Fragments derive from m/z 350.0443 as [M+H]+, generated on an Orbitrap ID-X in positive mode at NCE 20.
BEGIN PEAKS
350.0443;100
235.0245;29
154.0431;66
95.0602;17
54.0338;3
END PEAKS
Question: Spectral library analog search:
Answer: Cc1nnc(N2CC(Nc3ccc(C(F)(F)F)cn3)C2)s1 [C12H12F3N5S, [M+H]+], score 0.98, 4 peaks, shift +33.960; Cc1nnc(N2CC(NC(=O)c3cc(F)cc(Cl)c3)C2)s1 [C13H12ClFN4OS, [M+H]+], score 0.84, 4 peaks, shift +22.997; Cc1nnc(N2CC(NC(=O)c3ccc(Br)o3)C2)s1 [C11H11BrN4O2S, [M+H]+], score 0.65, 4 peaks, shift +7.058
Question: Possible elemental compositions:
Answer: C13H17FNO3PS2 (-0.4 ppm), C12H11ClF3N5S (-1.6 ppm), C9H18Cl2N3O5P (+2.6 ppm); 64 CHNOPSFCl formulas within 5 ppm
Question: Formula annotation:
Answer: C12H11ClF3N5S
Question: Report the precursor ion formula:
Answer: C12H12ClF3N5S+
Question: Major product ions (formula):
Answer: 235.0245 C9H7ClF3N2+; 154.0431 C6H8N3S+
Question: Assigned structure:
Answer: Cc1nnc(N2CC(Nc3ncc(C(F)(F)F)cc3Cl)C2)s1
